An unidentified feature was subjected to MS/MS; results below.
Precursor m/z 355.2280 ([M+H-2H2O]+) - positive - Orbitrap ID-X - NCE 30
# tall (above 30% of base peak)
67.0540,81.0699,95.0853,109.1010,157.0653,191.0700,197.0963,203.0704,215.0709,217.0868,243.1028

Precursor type [M+H-2H2O]+; M(neutral) = 355.2280 + 35.0139 = 390.2419 Da.
Even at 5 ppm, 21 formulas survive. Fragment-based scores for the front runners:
C16H34N6O3S +1.4 ppm, 63%
C23H34O5 +3.1 ppm, 100%
C21H36F2O2S +3.7 ppm, 85%
C13H32F2N6O5 +4.2 ppm, 75%
The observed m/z 197.0963 matches C14H13O+, which is contained in C23H34O5 and absent from C21H36F2O2S.
Note: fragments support C23H34O5 best. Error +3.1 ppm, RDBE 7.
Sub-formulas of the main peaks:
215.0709 C13H11O3+, loss of C10H20
203.0704 C12H11O3+, loss of C11H20
197.0963 C14H13O+, loss of C9H18O2
109.1010 C8H13+, loss of C15H18O3
95.0853 C7H11+, loss of C16H20O3
Assign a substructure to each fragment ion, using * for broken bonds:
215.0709 *CC1Cc2c(cccc2OCC(=O)O)CC1*
203.0704 *C1Cc2cccc(OCC(=O)O)c2CC1*
197.0963 *CC1C(O)CC2Cc3c(*)cccc3CC21
109.1010 *CCC(*)CCCCC
Best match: Treprostinil (C23H34O5), SMILES CCCCCC(O)CCC1C(O)CC2Cc3c(cccc3OCC(=O)O)CC21
Why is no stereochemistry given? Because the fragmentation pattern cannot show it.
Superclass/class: Benzene and substituted derivatives / Phenoxyacetic acid derivatives
